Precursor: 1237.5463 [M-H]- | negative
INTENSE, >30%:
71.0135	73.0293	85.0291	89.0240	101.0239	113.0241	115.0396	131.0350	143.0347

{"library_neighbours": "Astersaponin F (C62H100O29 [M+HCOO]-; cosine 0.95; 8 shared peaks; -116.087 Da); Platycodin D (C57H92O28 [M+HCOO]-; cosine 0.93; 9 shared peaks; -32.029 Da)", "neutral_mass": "1238.5568", "formula": "C57H90O29", "precursor_ion": "C57H89O29-", "fragments": "115.0396 C5H7O3-, 113.0241 C5H5O3-, 89.0240 C3H5O3-, 85.0291 C4H5O2-, 71.0135 C3H3O2-", "class": "Prenol lipids / Terpene glycosides", "np_class": "Terpenoids / Triterpenoids", "smiles": "CC1OC(OC2C(OC(=O)C34CCC(C)(C)CC3C3=CCC5C6(C)CC(O)C(OC7OC(CO)C(O)C(O)C7O)C(CO)(C(=O)O)C6CCC5(C)C3(C)CC4O)OCC(O)C2O)C(O)C(O)C1OC1OCC(O)C(OC2OCC(O)(CO)C2O)C1O", "name": "Platyconic acid A", "main_family": "Campanulaceae", "instrument": "Orbitrap ID-X", "collision_energy": "60% (normalized)"}
